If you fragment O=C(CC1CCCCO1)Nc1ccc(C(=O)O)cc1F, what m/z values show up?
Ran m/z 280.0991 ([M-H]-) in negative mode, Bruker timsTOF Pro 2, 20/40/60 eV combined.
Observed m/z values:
- 216.1033 | 100 <C13H14NO2->,
- 280.0999 | 45 <C14H15FNO4->,
- 188.1083 | 45 <C12H14NO->,
- 236.1095 | 40 <C13H15FNO2->,
- 132.0455 | 8 <C8H6NO->,
- 107.0380 | 6 <C6H5NO->,
- 118.0294 | 4 <C7H4NO->,
- 91.0191 | 4 <C6H3O->,
- 131.0372 | 3 <C8H5NO->,
- 158.0606 | 2 <C10H8NO->,
- 160.0769 | 2 <C10H10NO->
